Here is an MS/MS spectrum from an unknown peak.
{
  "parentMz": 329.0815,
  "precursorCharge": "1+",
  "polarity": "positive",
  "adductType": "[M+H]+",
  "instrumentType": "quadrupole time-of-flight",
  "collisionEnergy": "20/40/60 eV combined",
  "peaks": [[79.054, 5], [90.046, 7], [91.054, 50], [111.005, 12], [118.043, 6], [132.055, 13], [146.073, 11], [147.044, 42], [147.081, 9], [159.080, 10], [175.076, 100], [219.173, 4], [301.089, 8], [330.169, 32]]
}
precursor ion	C15H19Cl2N2O2+
formula	C15H18Cl2N2O2
rdbe	7
groups	amide, lactam, benzene ring, piperazine, aryl chloride
smiles	C(C)C1C(=O)NCCN1C(=O)CCc1cccc(Cl)c1Cl
